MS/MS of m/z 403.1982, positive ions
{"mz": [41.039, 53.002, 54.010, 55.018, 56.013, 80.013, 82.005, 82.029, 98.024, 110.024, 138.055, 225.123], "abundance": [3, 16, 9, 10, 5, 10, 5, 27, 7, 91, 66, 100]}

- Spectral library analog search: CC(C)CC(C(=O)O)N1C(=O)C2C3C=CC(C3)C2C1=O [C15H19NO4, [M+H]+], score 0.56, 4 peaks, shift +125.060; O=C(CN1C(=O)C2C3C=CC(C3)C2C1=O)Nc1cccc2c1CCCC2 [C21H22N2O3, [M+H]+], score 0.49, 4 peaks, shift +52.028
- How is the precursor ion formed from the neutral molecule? [M+H]+
- Molecule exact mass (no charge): 402.1903
- Candidate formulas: C20H32ClFN2OS (+0.3 ppm), C22H36Cl2S (-1.4 ppm), C20H26N4O5 (+1.5 ppm), C23H31ClN2S (+3.2 ppm), C14H27N8O4P (+4.1 ppm); 52 CHNOPSFCl formulas within 5 ppm
- What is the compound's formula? C20H26N4O5
- Equivalents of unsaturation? 10
- Give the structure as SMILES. Cc1cc(N2CC34C=CC(O3)C(C(=O)NCCCN3CCOCC3)C4C2=O)no1
- Instrument: Orbitrap ID-X, MSn scans merged into one pseudo-MS2
- Which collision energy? merged NCE 15/20/40/60
